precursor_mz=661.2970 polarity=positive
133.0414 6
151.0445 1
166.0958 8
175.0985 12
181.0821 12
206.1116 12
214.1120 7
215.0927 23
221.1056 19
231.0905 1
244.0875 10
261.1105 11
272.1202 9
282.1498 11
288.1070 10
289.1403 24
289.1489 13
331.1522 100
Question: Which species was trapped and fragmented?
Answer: [2M+H]+
Question: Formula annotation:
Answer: C15H18N6O3
Question: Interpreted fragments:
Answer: 331.1522 C15H19N6O3+; 289.1403 C13H17N6O2+; 261.1105 C11H13N6O2+; 215.0927 C11H11N4O+; 175.0985 C9H11N4+
Question: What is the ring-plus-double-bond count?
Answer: 10
Question: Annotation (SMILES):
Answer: Cc1nc(C2CCCN(c3c(C#N)c(=O)n(C)c(=O)n3C)C2)no1
Question: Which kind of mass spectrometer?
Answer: Bruker timsTOF Pro 2
Question: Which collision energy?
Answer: 60 eV
Question: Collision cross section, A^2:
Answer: 235.8
